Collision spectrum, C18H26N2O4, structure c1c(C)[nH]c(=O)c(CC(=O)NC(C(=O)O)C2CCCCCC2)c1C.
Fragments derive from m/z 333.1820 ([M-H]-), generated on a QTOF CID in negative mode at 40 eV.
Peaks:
mz:
134.061,136.077,162.056,170.119
RA:
0.04,0.07,0.26,1.00
label:
C8H8NO-,C8H10NO-,C9H8NO2-,C9H16NO2-
